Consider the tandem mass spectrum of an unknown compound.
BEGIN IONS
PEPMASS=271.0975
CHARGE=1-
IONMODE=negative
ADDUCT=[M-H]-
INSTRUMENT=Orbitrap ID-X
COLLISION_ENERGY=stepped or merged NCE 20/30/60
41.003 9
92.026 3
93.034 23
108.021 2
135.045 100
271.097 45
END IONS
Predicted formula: C16H16O4
Which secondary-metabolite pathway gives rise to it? Shikimates and Phenylpropanoids > Flavonoids
Annotated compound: Loureirin C
Assigned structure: COc1cc(O)ccc1CCC(=O)c1ccc(O)cc1
Identify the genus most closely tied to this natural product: Dracaena
